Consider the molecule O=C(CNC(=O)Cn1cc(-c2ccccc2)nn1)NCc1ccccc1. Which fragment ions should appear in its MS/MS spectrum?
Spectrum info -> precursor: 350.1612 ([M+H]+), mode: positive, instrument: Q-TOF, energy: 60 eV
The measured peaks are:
>30%	91.055 [C7H7+]
5-30%	77.039 [C6H5+] 103.055 118.066 [C8H8N+] 130.066 [C9H8N+]
<5%	65.039 102.047 105.034 116.050 [C8H6N+] 117.058 [C8H7N+]
